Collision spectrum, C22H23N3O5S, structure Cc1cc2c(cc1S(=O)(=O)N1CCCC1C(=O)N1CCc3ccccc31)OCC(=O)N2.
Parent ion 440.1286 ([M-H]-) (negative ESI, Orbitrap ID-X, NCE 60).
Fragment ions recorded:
>30%	161.0474 [C9H7NO2-], 177.0423
5-30%	82.0292 [C4H4NO-], 95.0371 [C5H5NO-]
<5%	41.9980 [CNO-], 123.0319, 133.0526 [C8H7NO-], 134.0605 [C8H8NO-], 162.0552 [C9H8NO2-], 176.0345
